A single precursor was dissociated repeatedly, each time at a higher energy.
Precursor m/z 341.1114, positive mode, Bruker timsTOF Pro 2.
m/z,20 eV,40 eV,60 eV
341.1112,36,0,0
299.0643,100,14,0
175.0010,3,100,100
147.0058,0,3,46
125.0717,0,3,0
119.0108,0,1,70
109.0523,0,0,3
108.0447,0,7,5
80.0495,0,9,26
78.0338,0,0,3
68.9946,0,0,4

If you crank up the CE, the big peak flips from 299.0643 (C13H10F3N2O3+) to 175.0010 (C7H2F3O2+).
ADDUCT	[M+H]+
FRAGMENTS	299.0643 C13H10F3N2O3+, 175.0010 C7H2F3O2+, 147.0058 C6H2F3O+, 119.0108 C5H2F3+, 80.0495 C5H6N+
FORMULA	C16H15F3N2O3
SMILES	CCCOc1cc(CNC(=O)c2cc(F)c(F)c(O)c2F)ccn1
NAME	2,4,5-trifluoro-3-hydroxy-N-[(2-propoxypyridin-4-yl)methyl]benzamide
